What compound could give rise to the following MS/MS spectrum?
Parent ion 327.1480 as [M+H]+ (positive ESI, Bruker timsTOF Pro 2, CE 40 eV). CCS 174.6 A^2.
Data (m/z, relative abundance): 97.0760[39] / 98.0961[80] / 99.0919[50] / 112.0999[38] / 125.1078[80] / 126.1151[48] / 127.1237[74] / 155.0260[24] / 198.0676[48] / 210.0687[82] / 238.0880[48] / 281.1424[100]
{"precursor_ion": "C16H24ClN2O3+", "formula": "C16H23ClN2O3", "smiles": "CCC(C(=O)O)N1CCN(CCOc2ccccc2Cl)CC1"}
